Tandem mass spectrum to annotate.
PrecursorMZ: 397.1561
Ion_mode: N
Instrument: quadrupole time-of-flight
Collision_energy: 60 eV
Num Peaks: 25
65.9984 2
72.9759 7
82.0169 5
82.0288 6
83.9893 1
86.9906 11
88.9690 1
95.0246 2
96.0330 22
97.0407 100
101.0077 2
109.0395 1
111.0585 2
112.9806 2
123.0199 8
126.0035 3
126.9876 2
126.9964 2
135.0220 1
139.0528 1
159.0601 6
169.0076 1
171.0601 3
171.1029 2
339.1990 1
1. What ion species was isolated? [M-H]-
2. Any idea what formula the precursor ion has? C17H25N4O5S-
3. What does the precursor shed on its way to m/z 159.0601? C11H14N2O4
4. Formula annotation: C17H26N4O5S
5. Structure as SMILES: Cc1cc(NC(=O)CSCC(=O)N2CCN(C(=O)OC(C)(C)C)CC2)no1
6. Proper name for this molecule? tert-butyl 4-[2-({[(5-methyl-1,2-oxazol-3-yl)carbamoyl]methyl}sulfanyl)acetyl]piperazine-1-carboxylate
